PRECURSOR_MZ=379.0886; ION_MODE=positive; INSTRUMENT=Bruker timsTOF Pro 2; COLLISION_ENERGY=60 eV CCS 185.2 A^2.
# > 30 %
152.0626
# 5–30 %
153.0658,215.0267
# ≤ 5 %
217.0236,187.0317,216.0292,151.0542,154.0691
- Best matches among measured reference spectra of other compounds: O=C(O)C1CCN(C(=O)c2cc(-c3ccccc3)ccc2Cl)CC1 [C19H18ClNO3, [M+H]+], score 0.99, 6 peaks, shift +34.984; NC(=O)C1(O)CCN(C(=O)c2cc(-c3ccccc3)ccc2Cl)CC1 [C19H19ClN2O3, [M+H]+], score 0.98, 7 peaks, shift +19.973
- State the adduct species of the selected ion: [M+H]+
- exact_mass_neutral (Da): 378.0805
- Composition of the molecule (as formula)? C18H19ClN2O3S
- Exercise: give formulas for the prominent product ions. 152.0626 C12H8+
- List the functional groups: amide, sulfonamide, benzene ring, pyrrolidine, aryl chloride
- Resolved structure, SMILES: CS(=O)(=O)NC1CCN(C(=O)c2cc(-c3ccccc3)ccc2Cl)C1
